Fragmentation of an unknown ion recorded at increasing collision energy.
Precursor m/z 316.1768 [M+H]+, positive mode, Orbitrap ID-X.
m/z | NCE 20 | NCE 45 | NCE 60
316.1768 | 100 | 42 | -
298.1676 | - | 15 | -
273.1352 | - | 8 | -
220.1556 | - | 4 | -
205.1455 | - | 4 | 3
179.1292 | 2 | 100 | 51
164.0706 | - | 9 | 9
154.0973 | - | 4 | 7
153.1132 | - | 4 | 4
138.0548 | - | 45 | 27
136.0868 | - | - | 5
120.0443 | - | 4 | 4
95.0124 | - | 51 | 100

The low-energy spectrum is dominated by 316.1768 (C16H22N5O2+), the high-energy spectrum by 95.0124 (C5H3O2+).
Question: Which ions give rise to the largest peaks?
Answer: 298.1676 C16H20N5O+, 179.1292 C9H15N4+, 138.0548 C7H8NO2+, 95.0124 C5H3O2+
Question: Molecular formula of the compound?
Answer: C16H21N5O2
Question: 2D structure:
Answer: Cc1cc(N(C)C)nc(N2CCN(C(=O)c3ccco3)CC2)n1
